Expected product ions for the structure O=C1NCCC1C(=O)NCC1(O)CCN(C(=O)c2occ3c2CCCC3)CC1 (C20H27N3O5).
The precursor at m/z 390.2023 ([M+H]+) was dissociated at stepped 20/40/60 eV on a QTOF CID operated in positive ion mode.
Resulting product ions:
77.040;34(C6H5+)  84.082;48(C5H10N+)  91.055;31(C7H7+)  96.081;77(C6H10N+)  112.040;26(C5H6NO2+)
139.087;22(C7H11N2O+)  140.071;26(C7H10NO2+)  149.060;1000(C9H9O2+)  195.114;148(C10H15N2O2+)  207.114;61(C11H15N2O2+)
224.140;24(C11H18N3O2+)  244.134;137(C15H18NO2+)  250.119;70(C12H16N3O3+)  261.161;54(C15H21N2O2+)  372.192;340(C20H26N3O4+)
390.203;92(C20H28N3O5+)
Collision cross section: 195.9
